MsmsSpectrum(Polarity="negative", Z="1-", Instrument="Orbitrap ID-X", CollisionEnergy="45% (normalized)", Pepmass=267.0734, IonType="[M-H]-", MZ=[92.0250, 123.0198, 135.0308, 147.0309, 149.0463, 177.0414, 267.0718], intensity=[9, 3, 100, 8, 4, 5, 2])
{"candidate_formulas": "C10H12N4O5 (-0.3 ppm), C10H20O4S2 (+1.4 ppm), C9H18FN2O2PS (-1.4 ppm), C11H16N4S2 (-3.6 ppm); 16 CHNOPSFCl formulas within 5 ppm", "formula": "C10H12N4O5", "precursor_ion": "C10H11N4O5-", "class": "Nucleosides, nucleotides, and analogues > Pyrazolo3,4-dpyrimidine glycosides", "smiles": "C1(CO)OC(n2ncc3c(O)ncnc32)C(O)C1O"}
